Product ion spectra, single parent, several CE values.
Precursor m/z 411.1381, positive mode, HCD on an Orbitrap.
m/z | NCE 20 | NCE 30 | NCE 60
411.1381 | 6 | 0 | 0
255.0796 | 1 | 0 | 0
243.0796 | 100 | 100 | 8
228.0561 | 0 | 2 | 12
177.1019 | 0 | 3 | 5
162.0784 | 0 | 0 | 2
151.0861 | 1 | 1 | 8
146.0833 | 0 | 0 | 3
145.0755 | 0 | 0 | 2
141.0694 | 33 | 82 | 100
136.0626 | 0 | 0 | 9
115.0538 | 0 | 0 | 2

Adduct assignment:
[M+H]+
Exercise: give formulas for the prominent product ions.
243.0796 C10H15N2O3S+; 228.0561 C9H12N2O3S+
Candidate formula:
C22H22N2O4S
Which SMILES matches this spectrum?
COc1ccc(N2CCCS2(=O)=O)cc1NC(=O)Cc1cccc2ccccc12
